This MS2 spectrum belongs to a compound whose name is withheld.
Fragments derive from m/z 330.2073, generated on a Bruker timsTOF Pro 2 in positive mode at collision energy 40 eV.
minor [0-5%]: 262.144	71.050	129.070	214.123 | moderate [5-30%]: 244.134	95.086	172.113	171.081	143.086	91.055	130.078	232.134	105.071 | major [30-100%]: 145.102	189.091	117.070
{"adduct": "[M+H]+", "precursor_ion": "C20H28NO3+", "fragments": "189.091 C12H13O2+; 145.102 C11H13+; 117.070 C9H9+", "diagnostic_ions": "91.055 = benzyl/tropylium", "formula": "C20H27NO3", "rdbe": "8", "groups": "carboxylic acid, secondary amine, benzene ring", "smiles": "O=C(O)c1ccc2c(c1)C(CNC1CCOC3(CCC3)C1)CCC2"}
